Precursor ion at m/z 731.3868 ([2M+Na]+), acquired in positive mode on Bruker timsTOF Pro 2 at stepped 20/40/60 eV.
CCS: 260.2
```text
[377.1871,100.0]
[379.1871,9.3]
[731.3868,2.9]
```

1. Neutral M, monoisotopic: 354.1977
2. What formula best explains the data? C18H30N2O3S
